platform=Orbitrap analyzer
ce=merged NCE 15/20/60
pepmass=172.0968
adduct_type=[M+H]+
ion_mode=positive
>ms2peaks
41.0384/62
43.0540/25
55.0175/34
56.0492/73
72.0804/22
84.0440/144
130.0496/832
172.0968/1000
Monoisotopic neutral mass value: 171.0895
Report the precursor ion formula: C8H14NO3+
Give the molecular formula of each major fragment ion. 130.0496 C5H8NO3+; 84.0440 C4H6NO+; 56.0492 C3H6N+; 55.0175 C3H3O+; 41.0384 C3H5+
Which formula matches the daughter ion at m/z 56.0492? C3H6N+
Which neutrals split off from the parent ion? C3H6 (propene) to 130.0496, C4H8O2 (C4H8O2) to 84.0440
Formula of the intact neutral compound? C8H13NO3
IHD? 3
Which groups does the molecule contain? carboxylic acid, lactam
Identify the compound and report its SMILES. CC(C)N1CC(C(=O)O)CC1=O
